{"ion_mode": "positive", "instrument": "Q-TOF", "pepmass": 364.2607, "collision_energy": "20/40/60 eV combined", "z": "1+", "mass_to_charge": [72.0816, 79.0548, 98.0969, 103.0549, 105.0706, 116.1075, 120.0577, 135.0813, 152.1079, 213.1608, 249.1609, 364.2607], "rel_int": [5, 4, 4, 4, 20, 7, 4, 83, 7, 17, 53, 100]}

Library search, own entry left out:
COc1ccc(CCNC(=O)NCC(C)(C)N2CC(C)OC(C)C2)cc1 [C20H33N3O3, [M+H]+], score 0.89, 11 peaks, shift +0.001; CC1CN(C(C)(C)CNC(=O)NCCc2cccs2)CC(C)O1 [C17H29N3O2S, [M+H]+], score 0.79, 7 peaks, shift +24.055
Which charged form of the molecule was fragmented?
[M+H]+
Assigned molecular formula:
C20H33N3O3
Main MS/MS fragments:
249.1609 C14H21N2O2+, 135.0813 C9H11O+, 105.0706 C8H9+
DBE:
6
Detected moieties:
methoxy, tertiary amine, urea, benzene ring, morpholine
Proposed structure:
COc1ccccc1CCNC(=O)NCC(C)(C)N1CC(C)OC(C)C1
State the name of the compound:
1-[2-(2,6-dimethylmorpholin-4-yl)-2-methylpropyl]-3-[2-(2-methoxyphenyl)ethyl]urea
